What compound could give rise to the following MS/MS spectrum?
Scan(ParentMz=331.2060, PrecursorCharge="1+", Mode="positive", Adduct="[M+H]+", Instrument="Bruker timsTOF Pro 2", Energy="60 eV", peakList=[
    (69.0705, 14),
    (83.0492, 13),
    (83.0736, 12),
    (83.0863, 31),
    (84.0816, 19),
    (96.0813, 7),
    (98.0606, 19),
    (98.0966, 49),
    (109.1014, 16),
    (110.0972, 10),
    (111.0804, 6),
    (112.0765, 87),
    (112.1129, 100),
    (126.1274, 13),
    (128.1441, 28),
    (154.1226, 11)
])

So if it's [M+H]+, the molecule itself is 331.2060 - 1.0073 = 330.1987 Da.
Elemental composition C16H30N2O3S (+3.1 ppm, RDBE 3), picked from 23 formulas within 10 ppm.
Peak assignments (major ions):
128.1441 C8H18N+, loss of C8H13NO3S
112.1129 C7H14N+, loss of C9H17NO3S
112.0765 C6H10NO+, loss of C10H21NO2S
98.0966 C6H12N+, loss of C10H19NO3S
83.0863 C6H11+, loss of C10H20N2O3S
Fragmentation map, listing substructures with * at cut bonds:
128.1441 *N1CCC(C(C)C)CC1
112.0765 *C(=O)N1CCC(*)CC1
Identified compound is N-(2-cyclobutylmethanesulfonylethyl)-4-(propan-2-yl)piperidine-1-carboxamide; C16H30N2O3S; CC(C)C1CCN(C(=O)NCCS(=O)(=O)CC2CCC2)CC1
